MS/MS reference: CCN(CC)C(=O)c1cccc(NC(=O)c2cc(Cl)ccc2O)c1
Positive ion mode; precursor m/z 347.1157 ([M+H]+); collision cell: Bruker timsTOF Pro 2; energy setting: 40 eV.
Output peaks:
mz: 72.0447 92.0497 100.0758 120.0448 154.9891 193.1341 274.0268
Relative: 3 14 9 100 2 40 3
ann: [C3H6NO+] [C6H6N+] [C5H10NO+] [C7H6NO+] [C7H4ClO2+] [C11H17N2O+] [C14H9ClNO3+]
